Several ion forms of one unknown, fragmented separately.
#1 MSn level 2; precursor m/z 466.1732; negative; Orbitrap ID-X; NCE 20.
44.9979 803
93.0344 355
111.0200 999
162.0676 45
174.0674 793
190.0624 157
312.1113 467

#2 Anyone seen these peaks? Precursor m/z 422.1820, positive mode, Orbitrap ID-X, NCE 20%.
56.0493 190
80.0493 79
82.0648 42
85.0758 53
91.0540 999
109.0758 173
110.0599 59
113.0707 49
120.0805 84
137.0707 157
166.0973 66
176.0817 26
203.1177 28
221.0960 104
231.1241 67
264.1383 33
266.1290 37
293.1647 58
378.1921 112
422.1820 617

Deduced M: 421.1750 from 466.1732 as [M+HCOO]-; 421.1747 from 422.1820 as [M+H]+.
Question: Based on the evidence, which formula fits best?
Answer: C22H23N5O4
Question: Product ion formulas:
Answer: from the [M+H]+ precursor, 378.1921 C21H24N5O2+; 120.0805 C8H10N+; 91.0540 C7H7+; 80.0493 C5H6N+; 56.0493 C3H6N+
Question: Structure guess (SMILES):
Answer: O=C(NCC(=O)N1CC(n2cc(COc3ccccc3)nn2)C1)OCc1ccccc1
